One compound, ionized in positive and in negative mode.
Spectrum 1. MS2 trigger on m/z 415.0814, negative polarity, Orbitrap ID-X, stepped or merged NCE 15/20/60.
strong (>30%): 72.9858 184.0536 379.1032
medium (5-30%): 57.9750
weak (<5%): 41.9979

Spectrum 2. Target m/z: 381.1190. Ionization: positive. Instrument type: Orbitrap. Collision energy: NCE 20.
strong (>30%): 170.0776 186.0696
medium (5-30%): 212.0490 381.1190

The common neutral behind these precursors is 380.1120 from 415.0814 as [M+Cl]-, 380.1117 from 381.1190 as [M+H]+.
Question: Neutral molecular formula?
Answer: C17H18F2N4O2S
Question: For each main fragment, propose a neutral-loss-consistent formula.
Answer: from the [M+H]+ precursor, 212.0490 C8H10N3O2S+, 186.0696 C7H12N3OS+, 170.0776 C9H10F2N+
Question: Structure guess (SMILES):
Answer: O=C(Nc1nnc(C2CCOCC2)s1)NC1CC1c1c(F)cccc1F
